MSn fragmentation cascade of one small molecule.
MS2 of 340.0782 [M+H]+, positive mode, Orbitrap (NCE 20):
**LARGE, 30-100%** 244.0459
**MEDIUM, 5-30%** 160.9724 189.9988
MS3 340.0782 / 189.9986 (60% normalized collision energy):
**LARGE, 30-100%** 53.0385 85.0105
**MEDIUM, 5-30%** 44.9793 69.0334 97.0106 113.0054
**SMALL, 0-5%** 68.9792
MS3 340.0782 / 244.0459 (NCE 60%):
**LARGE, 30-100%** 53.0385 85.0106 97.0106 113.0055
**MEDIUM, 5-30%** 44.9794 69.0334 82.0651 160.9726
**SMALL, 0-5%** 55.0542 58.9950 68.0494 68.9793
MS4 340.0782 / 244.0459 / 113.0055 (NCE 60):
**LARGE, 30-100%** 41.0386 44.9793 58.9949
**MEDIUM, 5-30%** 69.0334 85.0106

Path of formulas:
C14H18N3O3S2+, minus C8H10N2O gives C6H8NO2S2+
C14H18N3O3S2+, minus C4H4N2O gives C10H14NO2S2+
{"formula": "C14H17N3O3S2", "smiles": "Cc1ccc(S(=O)(=O)N2CCCC(Oc3ncccn3)C2)s1"}
